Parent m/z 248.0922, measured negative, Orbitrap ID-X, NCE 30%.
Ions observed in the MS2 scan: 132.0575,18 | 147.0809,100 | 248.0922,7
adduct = [M-H]-
formula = C13H15NO4
smiles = COc1cccc(C2C(C(=O)O)CC(=O)N2C)c1
